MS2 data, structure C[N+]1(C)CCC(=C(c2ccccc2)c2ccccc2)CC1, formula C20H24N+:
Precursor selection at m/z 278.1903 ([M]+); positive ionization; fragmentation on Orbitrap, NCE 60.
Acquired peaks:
42.034 / 3 "C2H4N+"; 58.065 / 100 "C3H8N+"; 91.054 / 14; 115.054 / 2 "C9H7+"; 129.069 / 3 "C10H9+"; 278.190 / 3 "C20H24N+"
